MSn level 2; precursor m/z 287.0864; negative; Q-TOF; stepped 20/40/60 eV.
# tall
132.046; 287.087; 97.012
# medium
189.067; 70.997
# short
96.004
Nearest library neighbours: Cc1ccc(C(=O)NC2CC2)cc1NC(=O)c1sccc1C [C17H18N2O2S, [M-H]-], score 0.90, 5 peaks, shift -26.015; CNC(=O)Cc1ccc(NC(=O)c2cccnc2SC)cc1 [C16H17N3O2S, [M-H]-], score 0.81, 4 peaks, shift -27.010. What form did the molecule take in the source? [M-H]-. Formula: C15H16N2O2S. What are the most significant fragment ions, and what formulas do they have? 189.067 C10H9N2O2-; 132.046 C8H6NO-; 97.012 C5H5S-; 96.004 C5H4S-. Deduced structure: CNC(=O)Cc1ccc(NC(=O)c2sccc2C)cc1.
